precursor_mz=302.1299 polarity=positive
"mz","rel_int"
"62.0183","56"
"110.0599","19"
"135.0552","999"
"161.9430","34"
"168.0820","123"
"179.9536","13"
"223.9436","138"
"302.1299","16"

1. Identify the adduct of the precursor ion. [M+H]+
2. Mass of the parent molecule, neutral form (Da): 301.1227
3. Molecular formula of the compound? C16H16FN3O2
4. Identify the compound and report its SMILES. O=C(NCc1ccccn1)N1CCOc2cccc(F)c2C1
5. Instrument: Orbitrap ID-X
6. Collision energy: NCE 20%
